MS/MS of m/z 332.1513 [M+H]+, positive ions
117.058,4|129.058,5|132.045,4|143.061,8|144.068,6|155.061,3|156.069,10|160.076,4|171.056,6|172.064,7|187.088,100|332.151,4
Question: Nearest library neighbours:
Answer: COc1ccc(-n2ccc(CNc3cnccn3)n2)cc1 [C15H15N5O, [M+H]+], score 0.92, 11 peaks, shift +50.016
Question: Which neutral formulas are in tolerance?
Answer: C19H17N5O (+2.2 ppm), C18H22ClN3O (-3.4 ppm), C13H19F2N5O3 (-4.7 ppm), C9H23FN5O5P (+5.9 ppm), C8H23ClFN9S (-8.9 ppm); 42 CHNOPSFCl formulas within 10 ppm
Question: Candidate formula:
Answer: C19H17N5O
Question: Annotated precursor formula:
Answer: C19H18N5O+
Question: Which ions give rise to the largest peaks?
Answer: 187.088 C11H11N2O+; 171.056 C10H7N2O+; 156.069 C10H8N2+; 144.068 C9H8N2+; 143.061 C9H7N2+
Question: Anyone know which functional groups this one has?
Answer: methoxy, benzene ring, pyrazole
Question: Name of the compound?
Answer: N-{[1-(4-methoxyphenyl)-1H-pyrazol-3-yl]methyl}quinoxalin-2-amine
Question: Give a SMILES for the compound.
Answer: COc1ccc(-n2ccc(CNc3cnc4ccccc4n3)n2)cc1
Question: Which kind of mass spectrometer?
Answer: Bruker timsTOF Pro 2
Question: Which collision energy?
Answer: 20/40/60 eV combined
Question: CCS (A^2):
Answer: 177.1
